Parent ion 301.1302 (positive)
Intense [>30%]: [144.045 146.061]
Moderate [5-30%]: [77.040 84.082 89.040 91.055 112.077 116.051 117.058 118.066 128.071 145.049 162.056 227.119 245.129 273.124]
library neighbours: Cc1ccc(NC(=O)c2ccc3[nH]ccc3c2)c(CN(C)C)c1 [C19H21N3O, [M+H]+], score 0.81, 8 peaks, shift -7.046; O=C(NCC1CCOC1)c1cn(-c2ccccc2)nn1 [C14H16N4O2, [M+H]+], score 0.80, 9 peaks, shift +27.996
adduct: [M+H]+
formula: C15H16N4O3
fragments: 128.071 C6H10NO2+, 112.077 C6H10NO+, 84.082 C5H10N+, 77.040 C6H5+
groups: carboxylic acid, amide, benzene ring, pyrrolidine
smiles: CC1(C(=O)O)CCN(C(=O)c2cn(-c3ccccc3)nn2)C1
instrument: Bruker timsTOF Pro 2
collision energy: 20/40/60 eV combined
ccs: 246.7
